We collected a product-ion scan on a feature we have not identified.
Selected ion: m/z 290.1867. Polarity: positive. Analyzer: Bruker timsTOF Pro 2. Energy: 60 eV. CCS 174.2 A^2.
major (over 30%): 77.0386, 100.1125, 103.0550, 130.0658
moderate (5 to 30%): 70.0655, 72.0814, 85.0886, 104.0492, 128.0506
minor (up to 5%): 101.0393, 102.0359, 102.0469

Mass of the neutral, [M+H]+ basis: 290.1867 - 1.0073 = 289.1794 Da
9 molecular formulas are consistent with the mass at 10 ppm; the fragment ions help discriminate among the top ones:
C9H23N9S -1.0 ppm, 48%
C16H23N3O2 +1.4 ppm, 95%
C9H20FN9O +6.7 ppm, 54%
C16H23N3O2 explains the most fragment signal, so it is taken as the formula (+1.4 ppm, 7 rings plus double bonds).
Identify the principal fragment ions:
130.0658 C9H8N+, loss of C7H16N2O2
128.0506 C9H6N+, loss of C7H18N2O2
104.0492 C7H6N+, loss of C9H18N2O2
103.0550 C8H7+, loss of C8H17N3O2
100.1125 C6H14N+, loss of C10H10N2O2
85.0886 C5H11N+, loss of C11H13N2O2
77.0386 C6H5+, loss of C10H19N3O2; phenyl
72.0814 C4H10N+, loss of C12H14N2O2
70.0655 C4H8N+, loss of C12H16N2O2
Fragmentation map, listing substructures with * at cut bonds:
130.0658 *C(C)c1cccc(C#N)c1
128.0506 *C(C)c1cccc(C#N)c1
104.0492 *c1cccc(C#N)c1
103.0550 *c1cccc(C(*)C)c1
Annotation: CCN(CC(C)(C)O)C(=O)NC(C)c1cccc(C#N)c1, C16H23N3O2
